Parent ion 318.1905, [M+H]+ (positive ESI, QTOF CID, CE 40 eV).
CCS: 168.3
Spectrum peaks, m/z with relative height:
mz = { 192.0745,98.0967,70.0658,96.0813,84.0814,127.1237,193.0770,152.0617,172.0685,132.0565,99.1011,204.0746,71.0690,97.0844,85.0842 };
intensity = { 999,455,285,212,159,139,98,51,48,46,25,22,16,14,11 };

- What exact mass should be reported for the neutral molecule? 317.1827
- What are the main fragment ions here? 192.0745 C7H9F3N3+, 98.0967 C6H12N+, 96.0813 C6H10N+, 84.0814 C5H10N+, 70.0658 C4H8N+
- Hallmark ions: 84.0814 = tetrahydropyridinium (piperidine type)
- Empirical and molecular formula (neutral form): C14H22F3N5
- double_bond_equivalents: 5
- Which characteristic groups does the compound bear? secondary amine; tertiary amine; piperidine; trifluoromethyl
- Proposed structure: CN1CCC(NCc2nnc3n2CCCC3C(F)(F)F)CC1
